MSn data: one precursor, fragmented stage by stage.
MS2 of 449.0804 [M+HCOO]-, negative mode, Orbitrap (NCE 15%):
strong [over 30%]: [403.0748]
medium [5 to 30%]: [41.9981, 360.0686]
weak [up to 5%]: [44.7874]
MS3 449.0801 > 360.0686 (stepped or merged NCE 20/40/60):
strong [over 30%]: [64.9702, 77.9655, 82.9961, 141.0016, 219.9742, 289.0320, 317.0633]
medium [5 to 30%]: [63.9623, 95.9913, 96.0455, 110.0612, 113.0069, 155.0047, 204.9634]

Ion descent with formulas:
C15H21N4O8S2- -(C2H3NO3)-> C13H18N3O5S2-
FORMULA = C14H20N4O6S2
SMILES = O=C(N)NC(=O)C(C)N1CCN(S(=O)(=O)c2cc(C(=O)OC)cs2)CC1
